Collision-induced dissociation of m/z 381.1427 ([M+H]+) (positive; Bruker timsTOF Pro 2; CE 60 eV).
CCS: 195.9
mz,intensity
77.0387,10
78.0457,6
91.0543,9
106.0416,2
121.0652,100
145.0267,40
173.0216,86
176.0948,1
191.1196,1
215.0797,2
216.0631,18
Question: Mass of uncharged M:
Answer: 380.1348
Question: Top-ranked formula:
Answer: C19H19F3N2O3
Question: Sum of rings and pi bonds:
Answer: 10
Question: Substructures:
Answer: amide, methoxy, benzene ring, trifluoromethyl
Question: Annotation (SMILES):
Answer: COc1ccc(CC(=O)NCCNC(=O)c2ccc(C(F)(F)F)cc2)cc1
Question: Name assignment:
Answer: 2-(4-methoxyphenyl)-N-(2-{[4-(trifluoromethyl)phenyl]formamido}ethyl)acetamide
